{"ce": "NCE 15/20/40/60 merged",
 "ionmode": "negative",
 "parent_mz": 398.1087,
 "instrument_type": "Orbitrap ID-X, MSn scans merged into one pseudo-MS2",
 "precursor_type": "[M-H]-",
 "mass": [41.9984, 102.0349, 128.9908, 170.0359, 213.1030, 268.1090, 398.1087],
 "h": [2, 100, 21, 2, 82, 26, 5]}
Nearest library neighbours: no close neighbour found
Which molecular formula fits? C21H19ClFN3O2
Elemental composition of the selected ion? C21H18ClFN3O2-
Can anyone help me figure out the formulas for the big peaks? 268.1090 C15H14N3O2-; 213.1030 C13H13N2O-; 128.9908 C6H3ClF-
How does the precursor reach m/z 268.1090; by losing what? C6H4ClF
Which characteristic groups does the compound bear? amide; benzene ring; aryl fluoride; aryl chloride
Structure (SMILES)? n1(C2CCCC2)nc(CNC(=O)c2c(F)cccc2Cl)c2ccccc2c1=O
